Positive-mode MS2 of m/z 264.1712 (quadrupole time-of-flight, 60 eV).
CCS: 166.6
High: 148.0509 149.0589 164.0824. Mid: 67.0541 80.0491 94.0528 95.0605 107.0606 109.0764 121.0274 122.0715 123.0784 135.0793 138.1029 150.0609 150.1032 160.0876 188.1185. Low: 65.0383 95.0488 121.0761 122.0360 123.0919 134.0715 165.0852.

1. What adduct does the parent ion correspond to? [M+H]+
2. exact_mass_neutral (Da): 263.1634
3. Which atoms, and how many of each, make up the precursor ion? C14H22N3O2+
4. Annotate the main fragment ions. 164.0824 C8H10N3O+, 148.0509 C7H6N3O+, 122.0715 C6H8N3+
5. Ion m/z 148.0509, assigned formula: C7H6N3O+
6. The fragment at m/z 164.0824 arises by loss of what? C6H12O
7. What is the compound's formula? C14H21N3O2
8. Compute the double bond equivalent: 6
9. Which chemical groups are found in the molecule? amide, methoxy, pyrimidine
10. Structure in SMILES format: COCC1(C(=O)Nc2cnc(C(C)C)nc2)CCC1
